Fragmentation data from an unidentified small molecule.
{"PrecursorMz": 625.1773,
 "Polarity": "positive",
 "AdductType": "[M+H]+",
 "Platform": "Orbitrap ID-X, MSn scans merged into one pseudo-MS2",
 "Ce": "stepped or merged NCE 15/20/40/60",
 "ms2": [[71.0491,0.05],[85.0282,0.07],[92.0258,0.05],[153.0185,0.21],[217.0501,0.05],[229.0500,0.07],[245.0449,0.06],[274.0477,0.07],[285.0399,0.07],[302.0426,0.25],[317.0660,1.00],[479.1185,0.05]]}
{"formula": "C28H32O16", "smiles": "COc1cc(-c2oc3cc(O)cc(O)c3c(=O)c2OC2OC(CO)C(O)C(O)C2OC2OC(C)C(O)C(O)C2O)ccc1O", "name": "Isorhamnetin 3-neohesperidoside", "reported_from": "Calendula officinalis, Zea mays"}
